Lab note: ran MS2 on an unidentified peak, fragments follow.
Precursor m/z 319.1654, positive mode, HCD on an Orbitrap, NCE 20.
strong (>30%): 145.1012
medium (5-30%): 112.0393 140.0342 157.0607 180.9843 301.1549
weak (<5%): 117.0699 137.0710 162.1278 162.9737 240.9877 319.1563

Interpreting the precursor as [M+H]+ gives M = 319.1654 - 1.0073, i.e. 318.1581 Da.
With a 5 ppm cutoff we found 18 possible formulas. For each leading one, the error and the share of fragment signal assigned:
C8H24FN6O4P +0.2 ppm, 63%
C17H22N2O4 +0.5 ppm, 94%
C15H24F2N2OS +1.2 ppm, 91%
C18H18N6 -3.7 ppm, 52%
C11H23N6O3P +3.8 ppm, 83%
For C17H22N2O4, m/z 112.0393 corresponds to C5H6NO2+; C15H24F2N2OS offers no such fragment.
Taking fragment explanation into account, C17H22N2O4 ranks highest (+0.5 ppm; RDBE 8).
My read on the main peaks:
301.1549 C17H21N2O3+, loss of water (H2O)
157.0607 C6H9N2O3+, loss of C11H14O
145.1012 C11H13+, loss of C6H10N2O4
140.0342 C6H6NO3+, loss of C11H17NO
112.0393 C5H6NO2+, loss of C12H17NO2
So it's CC(O)(CCc1ccccc1)CNC(=O)CN1C(=O)CCC1=O, which fits C17H22N2O4.
